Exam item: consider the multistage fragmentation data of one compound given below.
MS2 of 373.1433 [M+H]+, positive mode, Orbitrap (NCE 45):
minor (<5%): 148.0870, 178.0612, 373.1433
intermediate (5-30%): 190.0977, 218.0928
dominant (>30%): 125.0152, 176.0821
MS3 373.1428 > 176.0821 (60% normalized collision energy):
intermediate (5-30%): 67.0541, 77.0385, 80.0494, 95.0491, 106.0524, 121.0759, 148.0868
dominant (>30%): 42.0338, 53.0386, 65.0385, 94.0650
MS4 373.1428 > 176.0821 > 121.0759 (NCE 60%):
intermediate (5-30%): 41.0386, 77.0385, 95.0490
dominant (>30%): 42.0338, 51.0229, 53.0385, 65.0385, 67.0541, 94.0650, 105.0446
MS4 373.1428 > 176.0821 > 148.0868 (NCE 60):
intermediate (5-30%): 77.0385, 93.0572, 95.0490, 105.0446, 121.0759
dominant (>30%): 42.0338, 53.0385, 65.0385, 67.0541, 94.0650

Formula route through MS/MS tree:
C19H22ClN4O2+ -(C10H12ClNO)-> C9H10N3O+ -(C2HNO)-> C7H9N2+
C19H22ClN4O2+ -(C10H12ClNO)-> C9H10N3O+ -(CO)-> C8H10N3+
formula	C19H21ClN4O2
smiles	Cc1nc2cc(=O)[nH]n2c(C)c1CCC(=O)N(C)Cc1ccc(Cl)cc1
